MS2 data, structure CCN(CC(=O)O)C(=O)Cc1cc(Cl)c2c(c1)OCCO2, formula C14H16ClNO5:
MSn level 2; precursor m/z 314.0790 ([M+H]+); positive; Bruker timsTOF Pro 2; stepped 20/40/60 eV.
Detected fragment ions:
MZ,rel_int,ion
75.0244,3,C6H3+
91.0551,7,C7H7+
104.0714,53,C4H10NO2+
111.0003,6,C6H4Cl+
138.9952,4,C7H4ClO+
155.0264,10,C8H8ClO+
157.0057,25,C7H6ClO2+
165.0110,7,C9H6ClO+
183.0214,100,C9H8ClO2+
314.0799,5,C14H17ClNO5+
